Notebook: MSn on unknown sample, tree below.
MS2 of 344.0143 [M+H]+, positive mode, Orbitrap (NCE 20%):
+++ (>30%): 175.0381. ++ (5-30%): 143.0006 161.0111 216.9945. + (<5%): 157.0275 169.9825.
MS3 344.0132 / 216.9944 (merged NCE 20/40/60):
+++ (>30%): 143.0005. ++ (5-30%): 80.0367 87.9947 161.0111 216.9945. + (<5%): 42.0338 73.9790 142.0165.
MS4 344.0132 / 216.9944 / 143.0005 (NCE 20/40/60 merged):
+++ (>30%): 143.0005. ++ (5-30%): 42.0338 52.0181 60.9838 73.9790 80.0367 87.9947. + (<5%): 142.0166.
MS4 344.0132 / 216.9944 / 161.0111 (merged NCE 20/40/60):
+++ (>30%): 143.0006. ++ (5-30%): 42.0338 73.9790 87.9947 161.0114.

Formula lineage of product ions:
C12H12Cl2N5OS+, minus C6H6ClN gives C6H6ClN4OS+, minus CH2N2S gives C5H4ClN2O+
{"formula": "C12H11Cl2N5OS", "smiles": "Cn1cc(Cl)c(C(=O)NNC(=S)Nc2cccc(Cl)c2)n1"}
